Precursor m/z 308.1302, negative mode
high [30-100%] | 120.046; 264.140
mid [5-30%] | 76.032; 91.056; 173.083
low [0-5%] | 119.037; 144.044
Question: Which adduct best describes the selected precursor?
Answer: [M-H]-
Question: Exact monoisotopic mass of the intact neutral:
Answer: 309.1365
Question: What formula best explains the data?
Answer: C19H19NO3
Question: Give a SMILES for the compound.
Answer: O=C(O)c1ccc(C(=O)NC(Cc2ccccc2)C2CC2)cc1
Question: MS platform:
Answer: Bruker timsTOF Pro 2
Question: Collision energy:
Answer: 40 eV
Question: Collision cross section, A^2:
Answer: 189.8
